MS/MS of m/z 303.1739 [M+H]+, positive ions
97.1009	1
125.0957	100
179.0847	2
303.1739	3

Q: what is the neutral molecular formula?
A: C14H26N2O3S
Q: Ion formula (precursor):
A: C14H27N2O3S+
Q: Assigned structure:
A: CC1(C)C(C(=O)NCC2CCN(S(C)(=O)=O)C2)C1(C)C
Q: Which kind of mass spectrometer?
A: Orbitrap ID-X
Q: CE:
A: NCE 20
